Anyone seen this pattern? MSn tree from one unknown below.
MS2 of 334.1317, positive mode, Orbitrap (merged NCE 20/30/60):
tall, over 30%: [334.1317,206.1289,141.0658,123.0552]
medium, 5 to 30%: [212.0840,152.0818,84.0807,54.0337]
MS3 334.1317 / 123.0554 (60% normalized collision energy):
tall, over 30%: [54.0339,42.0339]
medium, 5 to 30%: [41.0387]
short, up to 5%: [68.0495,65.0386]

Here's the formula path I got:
C17H21ClN3O2+, minus C11H14ClNO gives C6H7N2O+
1. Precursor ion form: [M+H]+
2. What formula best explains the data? C17H20ClN3O2
3. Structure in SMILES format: Cc1[nH]nc(C(=O)N2CCC(Oc3ccccc3Cl)CC2)c1C
